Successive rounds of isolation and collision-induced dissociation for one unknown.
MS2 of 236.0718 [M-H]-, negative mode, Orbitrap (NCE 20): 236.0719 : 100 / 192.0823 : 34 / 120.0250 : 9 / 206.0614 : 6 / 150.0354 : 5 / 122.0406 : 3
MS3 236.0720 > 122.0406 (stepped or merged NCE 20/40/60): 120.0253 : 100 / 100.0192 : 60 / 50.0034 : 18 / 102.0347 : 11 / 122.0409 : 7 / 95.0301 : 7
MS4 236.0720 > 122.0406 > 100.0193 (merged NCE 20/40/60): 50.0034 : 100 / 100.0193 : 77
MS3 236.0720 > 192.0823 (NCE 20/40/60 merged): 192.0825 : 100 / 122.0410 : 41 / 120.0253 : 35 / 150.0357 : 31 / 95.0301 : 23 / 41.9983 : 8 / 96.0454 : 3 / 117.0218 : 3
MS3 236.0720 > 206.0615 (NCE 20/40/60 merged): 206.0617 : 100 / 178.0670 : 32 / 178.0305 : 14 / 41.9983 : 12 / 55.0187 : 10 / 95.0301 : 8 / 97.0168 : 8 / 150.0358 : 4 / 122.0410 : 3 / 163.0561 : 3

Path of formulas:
C12H11FNO3- -(C5H6O3)-> C7H5FN- -(FH3)-> C7H2N-
C12H11FNO3- -(CO2)-> C11H11FNO-
C12H11FNO3- -(CH2O)-> C11H9FNO2-
FORMULA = C12H12FNO3
SMILES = N1(Cc2ccccc2F)CC(C(=O)O)CC1=O
